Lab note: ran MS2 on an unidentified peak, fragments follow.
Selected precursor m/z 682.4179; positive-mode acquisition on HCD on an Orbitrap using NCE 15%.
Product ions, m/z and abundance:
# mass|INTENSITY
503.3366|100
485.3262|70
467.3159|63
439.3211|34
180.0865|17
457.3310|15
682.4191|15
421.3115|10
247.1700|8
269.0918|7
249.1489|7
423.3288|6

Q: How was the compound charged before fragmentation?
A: [M+NH4]+
Q: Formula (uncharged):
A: C36H56O11
Q: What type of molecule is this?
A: Prenol lipids / Triterpenoids
Q: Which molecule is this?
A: Ilexhainanoside D
Q: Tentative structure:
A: CC1(C)CCC2(C(=O)OC3OC(CO)C(O)C(O)C3O)CCC3(C)C(=CCC4C5(C)CCC(O)C(C)(C(=O)O)C5CCC43C)C2C1O
